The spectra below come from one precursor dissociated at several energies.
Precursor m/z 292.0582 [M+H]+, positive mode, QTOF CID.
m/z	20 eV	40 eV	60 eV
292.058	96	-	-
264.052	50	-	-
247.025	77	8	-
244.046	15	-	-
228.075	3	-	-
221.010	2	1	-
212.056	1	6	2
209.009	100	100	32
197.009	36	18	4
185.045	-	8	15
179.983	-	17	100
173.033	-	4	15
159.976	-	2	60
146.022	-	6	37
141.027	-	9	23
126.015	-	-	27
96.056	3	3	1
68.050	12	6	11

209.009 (C7H5ClF3N2+) rules the low-energy spectrum, and 179.983 (C6H2ClF3N+) rules the high-energy one.
{"formula": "C10H9ClF3N5", "smiles": "FC(F)(F)c1cnc(NCCc2c[nH]nn2)c(Cl)c1", "name": "3-chloro-N-[2-(1H-1,2,3-triazol-4-yl)ethyl]-5-(trifluoromethyl)pyridin-2-amine"}
